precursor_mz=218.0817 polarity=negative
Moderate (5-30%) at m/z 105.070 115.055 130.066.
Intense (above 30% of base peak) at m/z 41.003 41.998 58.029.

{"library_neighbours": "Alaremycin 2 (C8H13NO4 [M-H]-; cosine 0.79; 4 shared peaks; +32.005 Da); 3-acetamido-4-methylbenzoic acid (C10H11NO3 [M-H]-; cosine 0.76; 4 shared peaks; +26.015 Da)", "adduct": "[M-H]-", "neutral_mass": "219.0895", "candidate_formulas": "C7H14ClN5O (+1.3 ppm), C10H15F2NS (-1.6 ppm), C6H14N5O2P (+2.1 ppm), C12H13NO3 (-2.6 ppm), C7H13F4NO2 (+3.4 ppm)", "formula": "C12H13NO3", "diagnostic_ions": "41.998 = cyanate", "rdbe": "7", "smiles": "CC(=O)N1Cc2ccccc2CC1C(=O)O", "instrument": "Orbitrap ID-X", "collision_energy": "60% (normalized)"}
